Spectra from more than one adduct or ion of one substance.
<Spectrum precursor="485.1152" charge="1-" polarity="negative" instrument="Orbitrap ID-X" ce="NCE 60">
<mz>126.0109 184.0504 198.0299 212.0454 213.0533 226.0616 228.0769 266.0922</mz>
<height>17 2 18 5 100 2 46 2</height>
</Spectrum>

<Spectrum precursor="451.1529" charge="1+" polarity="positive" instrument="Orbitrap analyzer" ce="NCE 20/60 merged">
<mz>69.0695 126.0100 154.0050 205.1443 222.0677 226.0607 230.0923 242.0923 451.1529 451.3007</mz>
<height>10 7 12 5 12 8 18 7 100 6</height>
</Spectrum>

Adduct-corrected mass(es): 450.1458 from 485.1152 as [M+Cl]-, 450.1456 from 451.1529 as [M+H]+.
1. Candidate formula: C24H23ClN4O3
2. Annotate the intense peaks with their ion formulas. from the [M+Cl]- precursor, 228.0769 C12H10N3O2-
3. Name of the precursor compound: N-(3-CHLOROPHENYL)-1-(3-CYANO-6,7-DIMETHOXYQUINOLIN-4-YL)PIPERIDINE-4-CARBOXAMIDE
4. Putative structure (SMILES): COc1cc2ncc(C#N)c(N3CCC(C(=O)Nc4cccc(Cl)c4)CC3)c2cc1OC
